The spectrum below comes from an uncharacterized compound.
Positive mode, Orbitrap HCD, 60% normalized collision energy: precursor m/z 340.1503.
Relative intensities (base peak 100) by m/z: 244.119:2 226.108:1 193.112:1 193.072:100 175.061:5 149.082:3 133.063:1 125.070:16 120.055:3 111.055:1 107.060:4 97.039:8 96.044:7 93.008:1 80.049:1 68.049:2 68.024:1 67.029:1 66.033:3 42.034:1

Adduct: [M+H]+
Precursor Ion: C16H18N7O2+
Fragments: 175.061 C8H7N4O+; 125.070 C6H9N2O+; 107.060 C6H7N2+; 97.039 C4H5N2O+; 96.044 C5H6NO+
Formula: C16H17N7O2
Rdbe: 12
Smiles: c1(C)cc(C)nc2nc(C(=O)N3CCC(Oc4ncccn4)C3)nn12
